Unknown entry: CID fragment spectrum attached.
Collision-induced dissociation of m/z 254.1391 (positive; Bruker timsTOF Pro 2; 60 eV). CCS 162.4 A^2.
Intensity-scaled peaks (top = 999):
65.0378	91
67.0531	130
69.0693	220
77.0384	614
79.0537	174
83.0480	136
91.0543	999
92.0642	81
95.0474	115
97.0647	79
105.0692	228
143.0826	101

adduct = [M+H]+
neutral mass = 253.1314
precursor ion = C13H20NO4+
fragments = 105.0692 C8H9+; 91.0543 C7H7+; 77.0384 C6H5+
formula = C13H19NO4
smiles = CC1(C)C(NC(=O)C2CC2C(=O)O)C2CCOC21
